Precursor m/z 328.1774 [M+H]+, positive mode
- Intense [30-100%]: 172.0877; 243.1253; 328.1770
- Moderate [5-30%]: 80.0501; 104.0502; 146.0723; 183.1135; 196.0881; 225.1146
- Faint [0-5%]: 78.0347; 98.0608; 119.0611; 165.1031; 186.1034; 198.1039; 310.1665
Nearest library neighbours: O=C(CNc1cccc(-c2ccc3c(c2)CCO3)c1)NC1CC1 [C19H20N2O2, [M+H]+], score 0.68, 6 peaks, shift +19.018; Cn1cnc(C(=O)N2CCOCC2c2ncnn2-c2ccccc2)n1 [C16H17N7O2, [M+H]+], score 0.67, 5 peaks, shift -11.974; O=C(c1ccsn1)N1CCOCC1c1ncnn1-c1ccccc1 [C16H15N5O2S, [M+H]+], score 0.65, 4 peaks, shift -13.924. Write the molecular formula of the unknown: C17H21N5O2. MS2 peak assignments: 243.1253 C13H15N4O+; 196.0881 C12H10N3+; 183.1135 C9H15N2O2+; 172.0877 C10H10N3+; 146.0723 C8H8N3+. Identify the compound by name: N-cyclopropyl-2-[(2S,4R)-4-hydroxy-2-(5-phenyl-1H-1,2,4-triazol-3-yl)pyrrolidin-1-yl]acetamide. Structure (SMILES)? O=C(CN1CC(O)CC1c1n[nH]c(-c2ccccc2)n1)NC1CC1. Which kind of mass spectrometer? Bruker timsTOF Pro 2. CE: 20/40/60 eV combined. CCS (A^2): 182.3.
